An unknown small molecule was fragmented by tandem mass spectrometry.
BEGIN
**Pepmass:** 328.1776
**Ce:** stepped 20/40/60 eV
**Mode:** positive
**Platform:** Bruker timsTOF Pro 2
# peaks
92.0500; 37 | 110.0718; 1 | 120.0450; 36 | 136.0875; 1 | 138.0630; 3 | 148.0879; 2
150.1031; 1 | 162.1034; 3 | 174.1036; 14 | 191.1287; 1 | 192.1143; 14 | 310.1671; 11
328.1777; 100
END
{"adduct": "[M+H]+", "neutral_mass": "327.1695", "formula": "C17H21N5O2", "smiles": "Cc1ncccc1C(=O)NCC1CCC(c2nc(C3CC3)n[nH]2)O1"}
